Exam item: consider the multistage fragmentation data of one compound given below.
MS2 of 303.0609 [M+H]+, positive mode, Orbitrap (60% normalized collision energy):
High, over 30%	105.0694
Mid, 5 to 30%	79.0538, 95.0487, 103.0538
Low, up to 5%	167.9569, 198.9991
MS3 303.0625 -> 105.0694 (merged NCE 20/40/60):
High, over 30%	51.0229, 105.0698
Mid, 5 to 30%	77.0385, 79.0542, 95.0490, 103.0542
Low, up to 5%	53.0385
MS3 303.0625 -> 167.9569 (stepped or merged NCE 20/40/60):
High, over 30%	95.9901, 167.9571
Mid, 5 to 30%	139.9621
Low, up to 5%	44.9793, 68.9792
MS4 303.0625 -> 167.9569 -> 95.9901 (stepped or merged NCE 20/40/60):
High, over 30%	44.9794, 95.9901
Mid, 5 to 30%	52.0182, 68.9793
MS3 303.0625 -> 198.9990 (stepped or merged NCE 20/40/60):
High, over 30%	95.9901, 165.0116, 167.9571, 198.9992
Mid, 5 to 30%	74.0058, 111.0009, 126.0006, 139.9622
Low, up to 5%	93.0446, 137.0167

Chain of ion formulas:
C15H15N2OS2+ -(C7H6N2OS2)-> C8H9+
C15H15N2OS2+ -(C9H13N)-> C6H2NOS2+
C15H15N2OS2+ -(C8H8)-> C7H7N2OS2+
Question: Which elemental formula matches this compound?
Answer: C15H14N2OS2
Question: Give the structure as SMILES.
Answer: Cn1c(SCCc2ccccc2)nc2ccsc2c1=O
